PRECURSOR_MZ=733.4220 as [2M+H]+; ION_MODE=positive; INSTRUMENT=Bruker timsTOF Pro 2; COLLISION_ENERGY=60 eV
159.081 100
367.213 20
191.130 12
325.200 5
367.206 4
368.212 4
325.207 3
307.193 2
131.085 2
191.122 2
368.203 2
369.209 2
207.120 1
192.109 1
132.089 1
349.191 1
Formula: C21H26N4O2
Smiles: CC(=O)Nc1c[nH]nc1C1CCCN(C(=O)c2ccc3c(c2)CCCC3)C1
